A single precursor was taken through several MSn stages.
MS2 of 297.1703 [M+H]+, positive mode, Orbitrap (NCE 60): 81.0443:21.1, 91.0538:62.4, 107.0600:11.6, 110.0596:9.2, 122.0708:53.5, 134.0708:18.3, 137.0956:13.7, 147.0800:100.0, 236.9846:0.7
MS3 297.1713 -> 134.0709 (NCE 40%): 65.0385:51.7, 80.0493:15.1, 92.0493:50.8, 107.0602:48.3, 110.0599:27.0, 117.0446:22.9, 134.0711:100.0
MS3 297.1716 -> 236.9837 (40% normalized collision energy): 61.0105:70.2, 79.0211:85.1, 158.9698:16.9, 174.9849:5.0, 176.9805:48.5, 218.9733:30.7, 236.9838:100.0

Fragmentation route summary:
C17H21N4O+ -(C10H13NO)-> C7H8N3+
formula: C17H20N4O
smiles: n1cc2c(nc1N)CCN(C(=O)c1ccc(C(C)C)cc1)C2
name: 6-[4-(propan-2-yl)benzoyl]-5H,6H,7H,8H-pyrido[4,3-d]pyrimidin-2-amine
